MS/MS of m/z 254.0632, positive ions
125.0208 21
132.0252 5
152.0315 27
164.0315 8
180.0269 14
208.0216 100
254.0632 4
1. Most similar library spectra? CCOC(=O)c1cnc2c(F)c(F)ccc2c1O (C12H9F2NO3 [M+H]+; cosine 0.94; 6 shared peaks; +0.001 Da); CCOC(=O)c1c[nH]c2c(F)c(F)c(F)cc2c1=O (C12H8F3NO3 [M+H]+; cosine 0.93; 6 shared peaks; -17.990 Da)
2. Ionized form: [M+H]+
3. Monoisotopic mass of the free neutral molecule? 253.0550
4. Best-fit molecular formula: C12H9F2NO3
5. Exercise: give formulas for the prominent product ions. 208.0216 C10H4F2NO2+; 180.0269 C9H4F2NO+; 152.0315 C8H4F2N+
6. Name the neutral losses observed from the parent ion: C2H6O (ethanol) to 208.0216
7. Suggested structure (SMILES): CCOC(=O)c1cnc2c(F)cc(F)cc2c1O
8. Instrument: Bruker timsTOF Pro 2
9. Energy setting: 20/40/60 eV combined
